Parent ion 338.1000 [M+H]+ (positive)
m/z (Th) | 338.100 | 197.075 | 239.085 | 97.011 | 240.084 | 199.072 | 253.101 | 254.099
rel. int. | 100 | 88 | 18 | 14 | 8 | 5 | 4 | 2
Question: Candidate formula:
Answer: C15H19N3O2S2
Question: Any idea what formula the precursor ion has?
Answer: C15H20N3O2S2+
Question: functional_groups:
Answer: amide; tertiary amine; morpholine; thiophene; thiazole
Question: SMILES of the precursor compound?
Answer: C(NC(=O)C(C)N1CCOC(c2nccs2)C1)c1cccs1
Question: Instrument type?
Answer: Bruker timsTOF Pro 2
Question: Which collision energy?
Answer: 20 eV
Question: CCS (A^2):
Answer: 176.9
